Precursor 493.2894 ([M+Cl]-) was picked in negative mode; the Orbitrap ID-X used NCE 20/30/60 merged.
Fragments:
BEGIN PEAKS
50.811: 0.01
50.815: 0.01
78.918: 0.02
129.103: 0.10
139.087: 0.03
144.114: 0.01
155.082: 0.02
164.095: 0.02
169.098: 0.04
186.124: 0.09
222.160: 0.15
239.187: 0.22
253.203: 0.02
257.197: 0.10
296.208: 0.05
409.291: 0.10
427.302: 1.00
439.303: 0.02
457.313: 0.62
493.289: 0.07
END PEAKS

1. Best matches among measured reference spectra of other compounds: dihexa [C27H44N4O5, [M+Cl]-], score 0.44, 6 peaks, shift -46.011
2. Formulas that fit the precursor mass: C16H43ClN10O3 (-1.8 ppm), C19H44F2N6O2S (-3.2 ppm), C21H42N6O5 (-3.6 ppm), C29H46O2S (-4.0 ppm); 25 CHNOPSFCl formulas within 5 ppm
3. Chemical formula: C21H42N6O5
4. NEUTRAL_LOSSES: ClH (hydrogen chloride) to 457.313
5. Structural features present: amide, alcohol, primary amine
6. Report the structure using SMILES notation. CC(C)CC(N)C(=O)NC(CO)C(=O)NC(CCCCN)C(=O)NC(CC(C)C)C(N)=O
7. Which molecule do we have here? LSKL, Inhibitor of Thrombospondin (TSP-1)
